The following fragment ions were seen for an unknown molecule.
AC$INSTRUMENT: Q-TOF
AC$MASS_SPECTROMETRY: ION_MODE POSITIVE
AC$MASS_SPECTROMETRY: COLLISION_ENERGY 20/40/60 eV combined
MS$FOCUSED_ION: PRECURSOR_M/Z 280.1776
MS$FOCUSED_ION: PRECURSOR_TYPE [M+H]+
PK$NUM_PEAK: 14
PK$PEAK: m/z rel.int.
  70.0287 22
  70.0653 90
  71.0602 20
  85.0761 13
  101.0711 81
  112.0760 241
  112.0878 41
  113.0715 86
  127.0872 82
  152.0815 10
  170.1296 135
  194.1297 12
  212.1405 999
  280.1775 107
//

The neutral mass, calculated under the [M+H]+ assumption, is 280.1776 - 1.0073 = 279.1703 Da.
Candidate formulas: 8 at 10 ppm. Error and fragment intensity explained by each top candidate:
C10H22FN5O3 -1.2 ppm, 99%
C13H21N5O2 +2.9 ppm, 100%
C11H26N3O3P -3.1 ppm, 99%
C8H22ClN9 +5.9 ppm, 93%
C10H25N5O2S -9.2 ppm, 44%
Tie-break: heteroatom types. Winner C13H21N5O2 (+2.9 ppm, RDBE 6); runner-up C10H22FN5O3 needs more element kinds.
Explained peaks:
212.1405 C10H18N3O2+, loss of C3H4N2
170.1296 C8H16N3O+, loss of C5H6N2O
113.0715 C5H9N2O+, loss of C8H13N3O
112.0760 C6H10NO+, loss of C7H12N4O
70.0653 C4H8N+, loss of C9H14N4O2
All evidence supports C13H21N5O2 with the connectivity CC(=O)N1CCN(C(=O)NC(C)Cn2ccnc2)CC1.
